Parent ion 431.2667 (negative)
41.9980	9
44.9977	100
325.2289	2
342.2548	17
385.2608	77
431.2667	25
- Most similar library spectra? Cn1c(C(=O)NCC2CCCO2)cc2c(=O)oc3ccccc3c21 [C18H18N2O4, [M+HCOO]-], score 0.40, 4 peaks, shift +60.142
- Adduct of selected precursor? [M+HCOO]-
- Formula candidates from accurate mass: C22H34N4O2 (+0.8 ppm), C17H35ClN8 (+3.0 ppm), C21H38O6 (+4.3 ppm); 16 CHNOPSFCl formulas within 5 ppm
- Molecular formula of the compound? C22H34N4O2
- Formula, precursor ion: C23H35N4O4-
- Annotated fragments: 385.2608 C22H33N4O2-, 342.2548 C21H32N3O-, 41.9980 CNO-
- Structural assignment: CC1CCN(C2CCC(NC(=O)C(Cc3ccccc3)NC(N)=O)CC2)CC1
- Instrument: Orbitrap ID-X
- Which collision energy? NCE 15
